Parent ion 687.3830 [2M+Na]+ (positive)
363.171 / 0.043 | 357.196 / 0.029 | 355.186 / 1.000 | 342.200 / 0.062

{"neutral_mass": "332.1961", "formula": "C16H24N6O2", "fragments": "355.186 C16H24N6NaO2+", "rdbe": "8", "instrument": "Bruker timsTOF Pro 2", "collision_energy": "20 eV", "ccs": "244.4"}
